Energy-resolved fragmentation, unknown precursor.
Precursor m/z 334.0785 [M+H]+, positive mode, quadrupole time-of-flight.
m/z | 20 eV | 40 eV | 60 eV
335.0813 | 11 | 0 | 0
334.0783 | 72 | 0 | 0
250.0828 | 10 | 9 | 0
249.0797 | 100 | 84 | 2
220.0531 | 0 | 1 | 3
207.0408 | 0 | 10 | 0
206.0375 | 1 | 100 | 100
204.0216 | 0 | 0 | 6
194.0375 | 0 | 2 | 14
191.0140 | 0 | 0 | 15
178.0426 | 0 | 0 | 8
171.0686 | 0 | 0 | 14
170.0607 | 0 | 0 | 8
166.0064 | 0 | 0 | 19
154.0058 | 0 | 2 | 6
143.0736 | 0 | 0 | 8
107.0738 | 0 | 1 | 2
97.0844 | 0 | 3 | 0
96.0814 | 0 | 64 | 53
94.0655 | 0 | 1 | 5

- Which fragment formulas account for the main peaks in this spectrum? 249.0797 C13H14ClN2O+; 96.0814 C6H10N+
- Elemental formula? C16H16ClN3OS
- Which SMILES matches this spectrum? Clc1ccc2oc(C3CCN(Cc4nccs4)CC3)nc2c1
- Name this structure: 5-chloro-2-{1-[(1,3-thiazol-2-yl)methyl]piperidin-4-yl}-1,3-benzoxazole
